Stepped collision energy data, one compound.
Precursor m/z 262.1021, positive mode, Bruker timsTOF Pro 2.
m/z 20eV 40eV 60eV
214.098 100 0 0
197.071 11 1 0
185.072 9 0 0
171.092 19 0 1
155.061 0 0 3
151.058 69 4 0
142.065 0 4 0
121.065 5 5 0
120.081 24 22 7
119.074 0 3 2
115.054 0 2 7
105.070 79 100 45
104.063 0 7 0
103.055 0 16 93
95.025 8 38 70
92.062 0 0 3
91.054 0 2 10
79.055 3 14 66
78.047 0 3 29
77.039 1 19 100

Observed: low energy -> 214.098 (C12H12N3O+) base peak; high energy -> 77.039 (C6H5+) base peak.
1. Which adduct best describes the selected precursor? [M+H]+
2. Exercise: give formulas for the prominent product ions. 214.098 C12H12N3O+, 197.071 C12H9N2O+, 151.058 C9H11S+, 120.081 C8H10N+, 105.070 C8H9+, 103.055 C8H7+, 95.025 C4H3N2O+, 91.054 C7H7+
3. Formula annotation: C13H15N3OS
4. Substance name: N-({3-[(methylsulfanyl)methyl]phenyl}methyl)-1H-pyrazole-3-carboxamide
5. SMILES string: CSCc1cccc(CNC(=O)c2cc[nH]n2)c1
